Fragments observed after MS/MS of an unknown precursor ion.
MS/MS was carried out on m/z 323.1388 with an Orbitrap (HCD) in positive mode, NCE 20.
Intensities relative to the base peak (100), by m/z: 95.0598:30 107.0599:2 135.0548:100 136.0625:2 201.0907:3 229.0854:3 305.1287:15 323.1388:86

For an [M+H]+ ion, the uncharged species has mass 323.1388 - 1.0073 = 322.1315 Da.
24 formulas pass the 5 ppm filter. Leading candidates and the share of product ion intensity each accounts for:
C9H16F2N8O3 +0.6 ppm, 100%
C19H18N2O3 -0.7 ppm, 100%
C10H20FN6O3P -1.0 ppm, 100%
C12H18N8OS -2.8 ppm, 100%
C16H19FN2O4 -4.2 ppm, 100%
Result: C19H18N2O3 (-0.7 ppm, RDBE 12). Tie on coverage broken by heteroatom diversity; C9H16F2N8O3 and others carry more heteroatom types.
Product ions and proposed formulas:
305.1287 C19H17N2O2+, loss of water (H2O)
201.0907 C13H13O2+, loss of C6H6N2O
135.0548 C7H7N2O+, loss of C12H12O2
95.0598 C5H7N2+, loss of C14H12O3
Observed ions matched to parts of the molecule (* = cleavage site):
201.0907 *COc1ccc2oc3c(c2c1)CCCC3
135.0548 *CC(=O)Nc1ccccn1
95.0598 *Nc1ccccn1
Record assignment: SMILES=c1cccnc1NC(=O)COc1ccc2oc3c(c2c1)CCCC3; formula=C19H18N2O3
